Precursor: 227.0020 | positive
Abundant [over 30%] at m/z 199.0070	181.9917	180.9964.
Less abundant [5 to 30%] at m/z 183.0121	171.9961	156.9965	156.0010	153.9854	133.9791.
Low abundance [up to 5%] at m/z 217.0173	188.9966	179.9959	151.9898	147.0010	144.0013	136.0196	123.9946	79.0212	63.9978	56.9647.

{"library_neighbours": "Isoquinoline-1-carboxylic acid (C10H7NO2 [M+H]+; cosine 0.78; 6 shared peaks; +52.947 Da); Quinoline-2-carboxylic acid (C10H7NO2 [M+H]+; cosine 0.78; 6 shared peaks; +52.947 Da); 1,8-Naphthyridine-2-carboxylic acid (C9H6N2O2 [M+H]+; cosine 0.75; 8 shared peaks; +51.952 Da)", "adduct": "[M+H]+", "formula": "C9H4ClFN2O2", "smiles": "O=C(O)c1ncc2cc(Cl)c(F)cc2n1", "instrument": "Orbitrap ID-X", "collision_energy": "NCE 60"}
